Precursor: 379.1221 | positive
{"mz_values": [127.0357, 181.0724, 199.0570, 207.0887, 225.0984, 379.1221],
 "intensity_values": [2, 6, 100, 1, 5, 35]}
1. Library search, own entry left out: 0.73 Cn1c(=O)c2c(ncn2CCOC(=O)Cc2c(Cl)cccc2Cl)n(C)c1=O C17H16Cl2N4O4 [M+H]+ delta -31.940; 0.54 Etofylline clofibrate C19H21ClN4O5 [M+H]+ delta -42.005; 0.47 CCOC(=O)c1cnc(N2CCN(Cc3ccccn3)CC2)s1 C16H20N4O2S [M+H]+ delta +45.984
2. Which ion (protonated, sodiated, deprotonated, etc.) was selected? [M+H]+
3. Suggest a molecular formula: C17H16F2N4O4
4. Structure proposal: Cn1c(=O)c2c(ncn2CCOC(=O)Cc2cccc(F)c2F)n(C)c1=O
5. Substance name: 2-(1,3-dimethyl-2,6-dioxo-2,3,6,7-tetrahydro-1H-purin-7-yl)ethyl 2-(2,3-difluorophenyl)acetate
6. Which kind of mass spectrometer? Bruker timsTOF Pro 2
7. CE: 20 eV
8. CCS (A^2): 175.2
